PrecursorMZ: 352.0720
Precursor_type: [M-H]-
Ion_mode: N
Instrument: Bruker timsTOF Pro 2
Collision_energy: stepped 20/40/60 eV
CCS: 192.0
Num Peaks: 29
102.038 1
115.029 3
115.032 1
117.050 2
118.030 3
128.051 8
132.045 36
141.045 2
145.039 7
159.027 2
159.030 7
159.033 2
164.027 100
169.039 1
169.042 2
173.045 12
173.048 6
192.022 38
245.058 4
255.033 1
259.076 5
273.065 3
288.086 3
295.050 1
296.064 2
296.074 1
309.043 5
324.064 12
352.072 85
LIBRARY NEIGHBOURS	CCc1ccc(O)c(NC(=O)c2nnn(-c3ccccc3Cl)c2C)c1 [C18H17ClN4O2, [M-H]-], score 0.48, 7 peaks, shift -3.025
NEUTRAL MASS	353.0792
FORMULA	C16H12ClN7O
FRAGMENTS	159.030 C7H3N4O-
SMILES	Cc1c(C(=O)Nc2ccc3[nH]nnc3c2)nnn1-c1ccccc1Cl
